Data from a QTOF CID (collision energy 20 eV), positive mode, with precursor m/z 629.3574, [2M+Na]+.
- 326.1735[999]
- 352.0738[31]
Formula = C18H25NO3
Fragments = 326.1735 C18H25NNaO3+
